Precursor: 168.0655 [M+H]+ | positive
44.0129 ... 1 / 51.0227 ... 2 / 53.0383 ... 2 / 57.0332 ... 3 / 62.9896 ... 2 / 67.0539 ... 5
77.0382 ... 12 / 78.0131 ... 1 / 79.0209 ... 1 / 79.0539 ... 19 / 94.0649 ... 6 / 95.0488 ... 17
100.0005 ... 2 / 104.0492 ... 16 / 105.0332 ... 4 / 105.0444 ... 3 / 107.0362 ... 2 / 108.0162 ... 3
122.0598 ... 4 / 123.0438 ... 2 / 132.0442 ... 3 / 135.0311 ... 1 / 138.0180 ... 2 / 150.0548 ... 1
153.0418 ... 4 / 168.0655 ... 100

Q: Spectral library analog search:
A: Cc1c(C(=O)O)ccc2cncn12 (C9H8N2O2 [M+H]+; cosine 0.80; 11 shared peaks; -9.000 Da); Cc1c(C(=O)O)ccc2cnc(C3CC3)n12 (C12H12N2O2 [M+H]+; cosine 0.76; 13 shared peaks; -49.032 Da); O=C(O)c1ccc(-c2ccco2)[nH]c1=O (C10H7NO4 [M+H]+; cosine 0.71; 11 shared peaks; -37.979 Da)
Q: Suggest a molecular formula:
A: C8H9NO3
Q: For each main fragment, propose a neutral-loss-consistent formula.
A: 153.0418 C7H7NO3+, 132.0442 C8H6NO+, 122.0598 C7H8NO+, 105.0332 C7H5O+, 104.0492 C7H6N+, 94.0649 C6H8N+
Q: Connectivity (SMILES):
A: CCc1cc(C(=O)O)cc(=O)[nH]1
Q: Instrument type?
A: Orbitrap ID-X
Q: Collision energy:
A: merged NCE 20/45/60
